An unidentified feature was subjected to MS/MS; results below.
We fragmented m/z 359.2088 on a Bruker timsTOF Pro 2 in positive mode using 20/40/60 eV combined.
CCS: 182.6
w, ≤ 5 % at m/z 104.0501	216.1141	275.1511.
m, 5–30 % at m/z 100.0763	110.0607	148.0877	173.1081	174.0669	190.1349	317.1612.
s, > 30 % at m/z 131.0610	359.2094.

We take [M+H]+, so the intact neutral weighs 359.2088 - 1.0073 = 358.2015 Da.
Neutral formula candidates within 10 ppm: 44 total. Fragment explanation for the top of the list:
C19H26N4O3 +2.9 ppm, 95%
C13H27N8O2P +5.8 ppm, 93%
C12H23FN10O2 +7.2 ppm, 93%
C19H26N4O3 was retained as the molecular formula: +2.9 ppm, RDBE 9, best fragment agreement.
Explained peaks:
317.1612 C16H21N4O3+, loss of propene (C3H6)
275.1511 C14H19N4O2+, loss of C5H8O
190.1349 C11H16N3+, loss of C8H11NO3
174.0669 C9H8N3O+, loss of C10H19NO2
173.1081 C11H13N2+, loss of C8H14N2O3
148.0877 C8H10N3+, loss of C11H17NO3
131.0610 C8H7N2+, loss of C11H20N2O3
110.0607 C6H8NO+, loss of C13H19N3O2
100.0763 C5H10NO+, loss of C14H17N3O2
Suggested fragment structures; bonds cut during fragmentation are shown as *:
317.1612 *n1c(CNC(=O)C2(O)CCCN(C(C)=O)C2)nc2ccccc21
275.1511 *N1CCCC(O)(C(=O)NCc2nc3ccccc3n2*)C1
190.1349 *NCc1nc2ccccc2n1C(C)C
174.0669 *C(=O)NCc1nc2ccccc2n1*
In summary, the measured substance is CC(=O)N1CCCC(O)(C(=O)NCc2nc3ccccc3n2C(C)C)C1, of composition C19H26N4O3.
